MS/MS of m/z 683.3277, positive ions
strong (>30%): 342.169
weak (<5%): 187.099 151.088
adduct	[2M+H]+
neutral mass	341.1600
formula	C16H19N7O2
fragments	187.099 C10H11N4+
groups	pyridine, pyrrolidine, pyrimidine
smiles	Cn1c(N2CCC(Nc3cccc4nncn34)C2)cc(=O)n(C)c1=O
instrument	Bruker timsTOF Pro 2
collision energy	40 eV
ccs	242.8
